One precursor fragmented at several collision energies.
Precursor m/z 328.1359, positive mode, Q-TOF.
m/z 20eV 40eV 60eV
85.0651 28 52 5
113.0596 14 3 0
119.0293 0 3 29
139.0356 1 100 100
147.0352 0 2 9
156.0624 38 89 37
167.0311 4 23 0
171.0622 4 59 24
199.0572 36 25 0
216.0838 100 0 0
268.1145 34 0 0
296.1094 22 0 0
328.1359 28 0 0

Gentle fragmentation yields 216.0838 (C10H12F2NO2+) as the main ion, while stronger fragmentation makes 139.0356 (C8H5F2+) the main ion.
Q: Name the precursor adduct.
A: [M+H]+
Q: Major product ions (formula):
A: 296.1094 C15H16F2NO3+, 268.1145 C14H16F2NO2+, 216.0838 C10H12F2NO2+, 199.0572 C10H9F2O2+, 171.0622 C9H9F2O+, 167.0311 C9H5F2O+, 156.0624 C8H8F2N+, 139.0356 C8H5F2+
Q: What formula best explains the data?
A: C16H19F2NO4
Q: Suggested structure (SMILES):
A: COC(=O)C(C)(NC(=O)C1CCOCC1)c1cc(F)ccc1F
